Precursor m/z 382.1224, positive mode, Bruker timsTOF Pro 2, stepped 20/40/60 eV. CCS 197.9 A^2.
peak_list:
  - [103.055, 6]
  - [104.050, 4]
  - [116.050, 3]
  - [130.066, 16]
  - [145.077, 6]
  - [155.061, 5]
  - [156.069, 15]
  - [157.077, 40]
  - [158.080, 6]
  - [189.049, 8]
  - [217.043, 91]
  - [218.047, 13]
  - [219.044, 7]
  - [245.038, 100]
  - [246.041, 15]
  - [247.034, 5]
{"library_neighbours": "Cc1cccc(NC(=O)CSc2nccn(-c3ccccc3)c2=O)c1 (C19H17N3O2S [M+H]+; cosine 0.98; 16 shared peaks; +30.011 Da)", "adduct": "[M+H]+", "candidate_formulas": "C20H19N3O3S (+1.1 ppm), C10H23ClF2N5O4P (+1.8 ppm), C12H15F4N7O3 (-5.6 ppm), C10H20F4N5O4P (-9.9 ppm); 130 CHNOPSFCl formulas within 10 ppm", "formula": "C20H19N3O3S", "precursor_ion": "C20H20N3O3S+", "smiles": "CCOc1ccc(NC(=O)CSc2nccn(-c3ccccc3)c2=O)cc1"}
